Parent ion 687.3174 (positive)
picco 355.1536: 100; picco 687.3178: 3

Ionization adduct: [2M+Na]+. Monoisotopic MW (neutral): 332.1637. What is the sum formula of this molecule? C20H20N4O. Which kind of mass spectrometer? Bruker timsTOF Pro 2. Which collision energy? 20/40/60 eV combined. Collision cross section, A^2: 266.2.
